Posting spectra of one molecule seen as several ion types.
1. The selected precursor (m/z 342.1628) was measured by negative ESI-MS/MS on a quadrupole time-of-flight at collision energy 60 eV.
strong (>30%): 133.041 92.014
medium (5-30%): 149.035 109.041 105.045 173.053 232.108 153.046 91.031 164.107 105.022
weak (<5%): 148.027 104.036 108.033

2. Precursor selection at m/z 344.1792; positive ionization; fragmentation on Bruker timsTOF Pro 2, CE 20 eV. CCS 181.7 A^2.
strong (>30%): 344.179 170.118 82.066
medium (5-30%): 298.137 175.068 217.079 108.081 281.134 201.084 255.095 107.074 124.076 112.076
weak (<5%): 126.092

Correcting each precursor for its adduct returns 343.1701 from 342.1628 as [M-H]-; 343.1719 from 344.1792 as [M+H]+.
FORMULA	C16H23F2N3O3
FRAGMENTS	from the [M+H]+ precursor, 298.137 C14H18F2N3O2+, 217.079 C9H11F2N2O2+, 175.068 C7H9F2N2O+, 170.118 C9H16NO2+, 82.066 C5H8N+
SMILES	CCON1CCC(CC(=O)Nc2cccc(OCC(F)F)n2)CC1
